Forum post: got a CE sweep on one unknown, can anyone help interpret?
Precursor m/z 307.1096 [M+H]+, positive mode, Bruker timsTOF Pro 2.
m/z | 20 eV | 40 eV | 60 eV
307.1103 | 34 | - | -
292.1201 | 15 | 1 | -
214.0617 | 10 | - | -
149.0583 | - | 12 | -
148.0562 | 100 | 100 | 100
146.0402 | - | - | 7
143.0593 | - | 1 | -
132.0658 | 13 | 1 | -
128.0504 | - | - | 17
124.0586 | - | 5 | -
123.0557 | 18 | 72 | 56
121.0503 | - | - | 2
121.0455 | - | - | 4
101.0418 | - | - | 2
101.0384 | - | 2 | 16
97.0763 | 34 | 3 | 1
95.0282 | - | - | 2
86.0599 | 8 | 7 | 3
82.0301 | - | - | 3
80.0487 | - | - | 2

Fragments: 148.0562 C9H7FN+; 132.0658 C5H10NO3+; 101.0384 C8H5+
Formula: C15H15FN2O4
Smiles: c1(F)ccc2c(CC(=O)NC3(C(=O)O)CCOC3)c[nH]c2c1
